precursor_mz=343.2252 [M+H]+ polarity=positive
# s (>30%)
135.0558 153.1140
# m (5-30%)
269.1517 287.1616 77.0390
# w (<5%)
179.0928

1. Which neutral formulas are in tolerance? C18H26N6O (+3.3 ppm), C18H34N2S2 (+4.6 ppm), C20H35ClS (+9.1 ppm); 25 CHNOPSFCl formulas within 10 ppm
2. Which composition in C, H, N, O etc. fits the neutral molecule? C18H26N6O
3. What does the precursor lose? C4H8 (butene) to 287.1616
4. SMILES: CC(C)(C)n1nc(C(=O)Nc2nnc(C3CCCC3)[nH]2)cc1C1CC1
5. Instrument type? Bruker timsTOF Pro 2
6. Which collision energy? 40 eV
7. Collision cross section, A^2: 195.5
